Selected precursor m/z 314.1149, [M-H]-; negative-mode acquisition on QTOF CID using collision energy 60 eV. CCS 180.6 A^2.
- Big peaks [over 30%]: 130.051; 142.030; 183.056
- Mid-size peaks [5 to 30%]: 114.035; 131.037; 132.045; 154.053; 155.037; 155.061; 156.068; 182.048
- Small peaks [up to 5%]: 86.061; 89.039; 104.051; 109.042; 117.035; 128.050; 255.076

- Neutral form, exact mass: 315.1219
- Write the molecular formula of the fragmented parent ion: C16H16N3O4-
- Give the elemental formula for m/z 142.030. C9H4NO-
- What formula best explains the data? C16H17N3O4
- Which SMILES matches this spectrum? O=C(O)C1COCCN1C(=O)Cc1ccc(-n2cccn2)cc1
